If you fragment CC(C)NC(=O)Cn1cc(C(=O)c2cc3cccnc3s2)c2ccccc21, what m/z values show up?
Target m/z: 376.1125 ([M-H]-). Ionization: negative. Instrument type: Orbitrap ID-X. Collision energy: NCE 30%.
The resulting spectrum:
strong (>30%): 128.0495 291.0576
medium (5-30%): 134.0059 172.0391 263.0631
